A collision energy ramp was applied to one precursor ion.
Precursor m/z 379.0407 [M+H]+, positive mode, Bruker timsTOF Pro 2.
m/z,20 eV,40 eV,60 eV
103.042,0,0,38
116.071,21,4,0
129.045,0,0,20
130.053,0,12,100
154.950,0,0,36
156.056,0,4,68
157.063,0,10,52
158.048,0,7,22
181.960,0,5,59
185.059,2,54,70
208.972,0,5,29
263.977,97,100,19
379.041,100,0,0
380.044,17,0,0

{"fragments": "263.977 C10H7BrN3O+, 156.056 C9H6N3+, 154.950 C6H4Br+, 116.071 C5H10NO2+", "formula": "C15H15BrN4O3", "smiles": "O=C(O)C1CCN(C(=O)Nc2cnn(-c3ccccc3Br)c2)C1"}
